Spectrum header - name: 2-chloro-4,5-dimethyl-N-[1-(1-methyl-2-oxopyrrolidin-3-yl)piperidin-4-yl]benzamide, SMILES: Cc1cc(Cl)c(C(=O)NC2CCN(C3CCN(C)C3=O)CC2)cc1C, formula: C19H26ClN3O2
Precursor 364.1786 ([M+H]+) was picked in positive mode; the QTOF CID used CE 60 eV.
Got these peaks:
(167.027, 1.00); (139.031, 0.47); (127.087, 0.18); (122.097, 0.03); (112.112, 0.03); (110.096, 0.17); (103.055, 0.40); (99.092, 0.19); (99.067, 0.06); (98.060, 0.08); (83.073, 0.04); (82.065, 0.05); (77.039, 0.14); (68.050, 0.03)
CCS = 189.5
